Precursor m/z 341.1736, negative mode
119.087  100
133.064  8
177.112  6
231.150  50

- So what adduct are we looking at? [M-H]-
- Formula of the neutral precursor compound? C17H22N6O2
- Product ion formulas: 231.150 C14H19N2O-; 133.064 C9H9O-; 119.087 C9H11-
- Neutral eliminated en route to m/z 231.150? C3H2N4O
- SMILES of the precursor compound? C1CN(C(=O)c2c(C)cc(C)cc2C)CCN1C(=O)Cn1cnnn1
- Chemical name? 2-(1H-1,2,3,4-tetrazol-1-yl)-1-[4-(2,4,6-trimethylbenzoyl)piperazin-1-yl]ethan-1-one
- MS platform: Bruker timsTOF Pro 2
- CE: 40 eV
- CCS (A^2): 190.8
